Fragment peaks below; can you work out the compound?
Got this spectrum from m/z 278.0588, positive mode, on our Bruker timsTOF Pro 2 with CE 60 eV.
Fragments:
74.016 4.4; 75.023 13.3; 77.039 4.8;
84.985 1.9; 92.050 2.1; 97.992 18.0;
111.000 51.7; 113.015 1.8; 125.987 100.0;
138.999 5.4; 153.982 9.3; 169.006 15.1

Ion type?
[M+H]+
Exact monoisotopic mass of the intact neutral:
277.0506
Which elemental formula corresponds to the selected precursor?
C14H13ClNO3+
Product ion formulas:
169.006 C8H6ClO2+; 125.987 C6H3ClO+; 111.000 C6H4Cl+; 97.992 C5H3Cl+; 75.023 C6H3+
Composition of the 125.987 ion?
C6H3ClO+
If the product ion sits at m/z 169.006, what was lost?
C6H7NO
Which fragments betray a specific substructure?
77.039 = phenyl
Deduce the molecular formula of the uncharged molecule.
C14H12ClNO3
In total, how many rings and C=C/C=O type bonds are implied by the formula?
9
Moieties:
ester; methoxy; benzene ring; pyridine; aryl chloride
Give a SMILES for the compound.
COc1cc(Cl)ccc1C(=O)OCc1ccccn1
Library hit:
(pyridin-2-yl)methyl 4-chloro-2-methoxybenzoate
